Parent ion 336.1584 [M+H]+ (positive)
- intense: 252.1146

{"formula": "C16H22ClN5O", "fragments": "252.1146 C14H19ClNO+", "smiles": "CC(NCC1(c2ccc(Cl)cc2)CCOCC1)c1nnnn1C", "instrument": "Orbitrap ID-X", "collision_energy": "NCE 15%"}
